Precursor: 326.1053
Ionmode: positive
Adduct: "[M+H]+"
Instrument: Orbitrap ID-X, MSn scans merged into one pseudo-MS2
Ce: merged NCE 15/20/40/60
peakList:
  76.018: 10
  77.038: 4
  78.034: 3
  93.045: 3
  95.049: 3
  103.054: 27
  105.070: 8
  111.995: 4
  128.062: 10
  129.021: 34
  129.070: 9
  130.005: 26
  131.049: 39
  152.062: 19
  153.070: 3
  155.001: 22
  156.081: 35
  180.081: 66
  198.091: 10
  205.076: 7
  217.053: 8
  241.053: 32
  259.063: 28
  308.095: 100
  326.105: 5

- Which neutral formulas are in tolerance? C18H16ClN3O (-0.5 ppm), C9H20N5O4PS (+2.0 ppm), C10H19F4NO4S (+2.9 ppm); 26 CHNOPSFCl formulas within 5 ppm
- Which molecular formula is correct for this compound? C18H16ClN3O
- Identify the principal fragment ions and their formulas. 308.095 C18H15ClN3+, 259.063 C14H12ClN2O+, 241.053 C14H10ClN2+, 180.081 C13H10N+, 156.081 C11H10N+, 131.049 C9H7O+, 129.021 C5H6ClN2+, 103.054 C8H7+
- Which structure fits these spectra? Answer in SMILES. O=C(CC(c1ccccc1)n1cccc1)Nc1ccc(Cl)cn1
